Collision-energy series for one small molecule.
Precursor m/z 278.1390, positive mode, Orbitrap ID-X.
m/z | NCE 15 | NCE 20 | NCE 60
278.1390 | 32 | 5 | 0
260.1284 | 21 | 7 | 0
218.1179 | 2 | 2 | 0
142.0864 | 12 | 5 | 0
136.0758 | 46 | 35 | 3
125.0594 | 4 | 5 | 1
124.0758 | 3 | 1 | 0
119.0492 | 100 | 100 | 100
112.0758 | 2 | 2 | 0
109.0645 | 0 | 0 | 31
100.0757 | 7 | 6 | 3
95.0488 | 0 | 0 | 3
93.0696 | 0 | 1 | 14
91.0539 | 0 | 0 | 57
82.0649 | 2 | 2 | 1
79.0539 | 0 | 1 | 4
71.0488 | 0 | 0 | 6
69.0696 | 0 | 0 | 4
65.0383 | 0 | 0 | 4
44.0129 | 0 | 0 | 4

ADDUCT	[M+H]+
FRAGMENTS	260.1284 C15H18NO3+; 142.0864 C7H12NO2+; 136.0758 C8H10NO+; 119.0492 C8H7O+; 109.0645 C7H9O+; 93.0696 C7H9+; 91.0539 C7H7+
FORMULA	C15H19NO4
SMILES	c1(C)ccc(C(=O)NC2(CC(=O)O)CCOCC2)cc1
